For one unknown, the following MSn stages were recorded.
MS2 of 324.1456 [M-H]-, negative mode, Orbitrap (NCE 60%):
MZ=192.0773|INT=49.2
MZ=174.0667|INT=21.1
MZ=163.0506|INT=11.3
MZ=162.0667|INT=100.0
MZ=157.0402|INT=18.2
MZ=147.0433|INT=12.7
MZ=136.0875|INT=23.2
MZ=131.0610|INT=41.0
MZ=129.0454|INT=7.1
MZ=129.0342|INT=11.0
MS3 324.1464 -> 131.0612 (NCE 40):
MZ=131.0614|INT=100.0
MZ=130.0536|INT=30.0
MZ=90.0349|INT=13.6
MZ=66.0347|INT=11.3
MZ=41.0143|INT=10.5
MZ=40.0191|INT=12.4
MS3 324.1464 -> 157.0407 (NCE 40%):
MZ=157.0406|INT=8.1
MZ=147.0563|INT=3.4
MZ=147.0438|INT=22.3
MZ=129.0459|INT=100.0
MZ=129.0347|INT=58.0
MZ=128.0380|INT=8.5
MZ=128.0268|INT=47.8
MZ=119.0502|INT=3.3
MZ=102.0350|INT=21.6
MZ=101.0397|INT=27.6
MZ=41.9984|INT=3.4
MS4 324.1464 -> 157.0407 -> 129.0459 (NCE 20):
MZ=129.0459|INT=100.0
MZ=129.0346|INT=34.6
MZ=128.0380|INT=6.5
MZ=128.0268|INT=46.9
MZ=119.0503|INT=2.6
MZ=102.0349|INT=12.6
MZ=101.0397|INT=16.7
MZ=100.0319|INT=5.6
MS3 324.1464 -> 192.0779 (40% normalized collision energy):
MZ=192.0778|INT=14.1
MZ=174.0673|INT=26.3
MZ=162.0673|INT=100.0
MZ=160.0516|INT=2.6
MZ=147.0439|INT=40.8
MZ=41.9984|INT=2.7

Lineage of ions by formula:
C17H18N5O2- -(C9H11N3O2)-> C8H7N2-
C17H18N5O2- -(C8H13N3O)-> C9H5N2O- -(CO)-> C8H5N2-
C17H18N5O2- -(C8H8N2)-> C9H10N3O2-
Q: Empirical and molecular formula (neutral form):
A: C17H19N5O2
Q: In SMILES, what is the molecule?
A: O=C(Cc1ccc2cn[nH]c2c1)Nc1cc(C2CCOCC2)[nH]n1
